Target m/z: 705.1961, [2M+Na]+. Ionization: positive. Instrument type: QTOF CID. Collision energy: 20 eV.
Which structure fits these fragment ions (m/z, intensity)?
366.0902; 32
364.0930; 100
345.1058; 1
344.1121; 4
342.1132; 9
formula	C16H20ClNO5
